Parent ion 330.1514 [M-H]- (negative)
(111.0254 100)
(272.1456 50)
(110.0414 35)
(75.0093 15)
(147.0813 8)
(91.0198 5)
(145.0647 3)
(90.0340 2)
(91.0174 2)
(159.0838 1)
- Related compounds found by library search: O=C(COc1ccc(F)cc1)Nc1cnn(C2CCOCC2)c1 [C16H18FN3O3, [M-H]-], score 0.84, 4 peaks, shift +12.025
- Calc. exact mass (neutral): 331.1584
- Possible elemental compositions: C19H22FNO3 (+0.9 ppm), C9H23F2N7O2S (-4.6 ppm), C16H26FNO3S (-9.3 ppm); 39 CHNOPSFCl formulas within 10 ppm
- Formula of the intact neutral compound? C19H22FNO3
- Annotate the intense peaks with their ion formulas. 272.1456 C17H19FNO-, 147.0813 C10H11O-, 145.0647 C10H9O-, 111.0254 C6H4FO-
- Can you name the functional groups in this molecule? amide; alcohol; benzene ring; aryl fluoride
- Which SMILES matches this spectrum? Cc1ccc(CC(CO)CNC(=O)COc2ccc(F)cc2)cc1
- MS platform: Bruker timsTOF Pro 2
- CE: stepped 20/40/60 eV
- CCS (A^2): 183.6
